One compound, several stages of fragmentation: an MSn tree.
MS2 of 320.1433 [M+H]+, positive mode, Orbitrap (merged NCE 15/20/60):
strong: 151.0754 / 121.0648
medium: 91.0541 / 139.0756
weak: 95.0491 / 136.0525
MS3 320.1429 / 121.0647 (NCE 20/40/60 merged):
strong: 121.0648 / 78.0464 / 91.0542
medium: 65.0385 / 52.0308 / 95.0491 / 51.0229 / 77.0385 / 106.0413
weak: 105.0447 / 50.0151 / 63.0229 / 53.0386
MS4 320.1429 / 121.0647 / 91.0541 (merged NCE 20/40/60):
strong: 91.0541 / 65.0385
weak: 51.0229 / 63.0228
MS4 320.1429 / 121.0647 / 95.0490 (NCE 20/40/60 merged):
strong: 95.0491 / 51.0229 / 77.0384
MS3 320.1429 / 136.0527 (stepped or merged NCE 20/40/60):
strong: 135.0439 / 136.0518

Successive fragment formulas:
C16H22N3O2S+, minus C8H13N3OS gives C8H9O+, minus CH2O gives C7H7+
C16H22N3O2S+, minus C8H13N3OS gives C8H9O+, minus C2H2 gives C6H7O+
C16H22N3O2S+, minus C8H14N3S gives C8H8O2+
Formula: C16H21N3O2S
Smiles: COc1ccc(CNCCCSc2ncccn2)c(OC)c1
